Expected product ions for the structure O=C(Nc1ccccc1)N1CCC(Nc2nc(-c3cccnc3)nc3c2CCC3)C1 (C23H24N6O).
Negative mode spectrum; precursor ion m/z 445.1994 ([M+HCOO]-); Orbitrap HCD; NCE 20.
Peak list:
**BIG PEAKS, >30%** 399.1937 92.0502
**MID-SIZE PEAKS, 5-30%** 306.1357 44.9978
**SMALL PEAKS, <5%** 280.1564 41.9981
